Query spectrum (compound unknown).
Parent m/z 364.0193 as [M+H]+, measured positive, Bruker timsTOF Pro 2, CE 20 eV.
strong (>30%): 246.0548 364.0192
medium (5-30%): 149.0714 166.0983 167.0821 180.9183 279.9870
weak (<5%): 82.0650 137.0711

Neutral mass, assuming [M+H]+: 364.0193 - 1.0073 = 363.0120 Da.
Of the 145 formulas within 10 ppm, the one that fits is C12H14ClN3O4S2 (+1.6 ppm, RDBE 7).
Peak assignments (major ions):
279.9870 C9H11ClNO3S2+, loss of C3H4N2O
246.0548 C8H12N3O4S+, loss of C4H3ClS
180.9183 C4H2ClO2S2+, loss of C8H13N3O2
167.0821 C8H11N2O2+, loss of C4H4ClNO2S2
166.0983 C8H12N3O+, loss of C4H3ClO3S2
149.0714 C8H9N2O+, loss of C4H6ClNO3S2
82.0650 C5H8N+, loss of C7H7ClN2O4S2
All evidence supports C12H14ClN3O4S2 with the connectivity Cc1noc(C2CCC(CNS(=O)(=O)c3ccc(Cl)s3)O2)n1.
This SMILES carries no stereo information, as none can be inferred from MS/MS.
